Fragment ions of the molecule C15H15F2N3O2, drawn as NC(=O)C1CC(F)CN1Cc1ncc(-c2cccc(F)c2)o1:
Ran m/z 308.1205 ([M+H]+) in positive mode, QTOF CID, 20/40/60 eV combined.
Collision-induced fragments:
308.121 [13]
263.099 [25]
176.051 [91]
145.078 [9]
129.045 [2]
123.025 [11]
121.045 [100]
101.039 [23]
95.029 [6]
88.056 [26]
75.023 [3]
68.049 [4]
CCS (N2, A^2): 170.5
